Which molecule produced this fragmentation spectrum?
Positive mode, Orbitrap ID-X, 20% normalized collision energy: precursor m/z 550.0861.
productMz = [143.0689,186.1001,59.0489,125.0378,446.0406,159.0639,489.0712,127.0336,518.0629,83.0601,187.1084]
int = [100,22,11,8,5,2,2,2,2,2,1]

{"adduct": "[M+H]+", "formula": "C21H22ClF2N3O8S", "smiles": "C1CN(C(=O)OCCOC)CC(C(=O)NO)N1S(=O)(=O)c1cc(F)c(Oc2ccc(Cl)cc2)c(F)c1"}
